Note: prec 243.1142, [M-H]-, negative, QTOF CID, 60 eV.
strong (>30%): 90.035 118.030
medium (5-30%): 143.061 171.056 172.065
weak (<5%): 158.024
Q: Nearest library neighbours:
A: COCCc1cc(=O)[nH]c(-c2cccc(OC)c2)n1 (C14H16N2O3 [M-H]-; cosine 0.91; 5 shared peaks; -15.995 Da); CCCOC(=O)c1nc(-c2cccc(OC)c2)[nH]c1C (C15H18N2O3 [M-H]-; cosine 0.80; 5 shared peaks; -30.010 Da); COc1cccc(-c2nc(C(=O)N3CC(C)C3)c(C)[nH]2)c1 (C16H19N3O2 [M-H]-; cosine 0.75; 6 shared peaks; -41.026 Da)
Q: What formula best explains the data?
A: C14H16N2O2
Q: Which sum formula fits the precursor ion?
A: C14H15N2O2-
Q: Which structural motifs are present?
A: methoxy; benzene ring; pyrimidine
Q: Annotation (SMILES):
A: CCCc1cc(=O)[nH]c(-c2cccc(OC)c2)n1
